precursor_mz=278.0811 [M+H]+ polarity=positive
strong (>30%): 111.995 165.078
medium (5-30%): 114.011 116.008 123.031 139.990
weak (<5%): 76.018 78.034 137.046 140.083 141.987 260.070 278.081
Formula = C12H12ClN5O
Fragments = 165.078 C7H9N4O+, 139.990 C6H3ClNO+, 123.031 C4H3N4O+, 114.011 C5H5ClN+, 111.995 C5H3ClN+
Smiles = O=C(Nc1nnc2n1CCCC2)c1ccc(Cl)cn1
Instrument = Bruker timsTOF Pro 2
Collision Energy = 40 eV
Ccs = 160.2
